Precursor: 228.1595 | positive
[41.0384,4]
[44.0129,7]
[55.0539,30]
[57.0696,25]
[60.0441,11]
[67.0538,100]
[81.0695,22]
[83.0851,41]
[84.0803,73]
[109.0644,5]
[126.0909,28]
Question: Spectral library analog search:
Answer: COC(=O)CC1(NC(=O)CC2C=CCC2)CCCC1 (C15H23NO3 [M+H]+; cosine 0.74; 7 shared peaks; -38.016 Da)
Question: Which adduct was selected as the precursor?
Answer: [M+H]+
Question: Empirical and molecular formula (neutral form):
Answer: C12H21NO3
Question: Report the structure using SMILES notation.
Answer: CC(C)(C)NC(=O)CC1(C(=O)O)CCCC1
Question: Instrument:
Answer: Orbitrap ID-X
Question: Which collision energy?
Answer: NCE 60
